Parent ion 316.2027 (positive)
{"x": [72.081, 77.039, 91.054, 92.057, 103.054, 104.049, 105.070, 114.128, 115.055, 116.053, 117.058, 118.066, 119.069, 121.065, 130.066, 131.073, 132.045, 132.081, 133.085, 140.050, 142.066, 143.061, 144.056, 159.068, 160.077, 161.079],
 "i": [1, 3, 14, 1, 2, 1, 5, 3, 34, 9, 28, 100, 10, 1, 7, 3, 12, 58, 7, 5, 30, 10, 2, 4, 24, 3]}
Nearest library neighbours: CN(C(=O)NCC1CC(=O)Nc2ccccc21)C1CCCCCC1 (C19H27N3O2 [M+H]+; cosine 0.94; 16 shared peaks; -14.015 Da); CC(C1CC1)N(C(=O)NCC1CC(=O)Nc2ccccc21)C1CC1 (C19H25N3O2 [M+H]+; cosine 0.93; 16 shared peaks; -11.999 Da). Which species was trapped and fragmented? [M+H]+. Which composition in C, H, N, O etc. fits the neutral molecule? C18H25N3O2. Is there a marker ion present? 91.054 = benzyl/tropylium. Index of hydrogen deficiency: 8. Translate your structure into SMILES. CCCC1(CNC(=O)NCC2CC(=O)Nc3ccccc32)CC1. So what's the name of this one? 1-[(2-oxo-1,2,3,4-tetrahydroquinolin-4-yl)methyl]-3-[(1-propylcyclopropyl)methyl]urea. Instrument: Bruker timsTOF Pro 2. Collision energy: 60 eV. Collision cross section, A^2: 177.1.
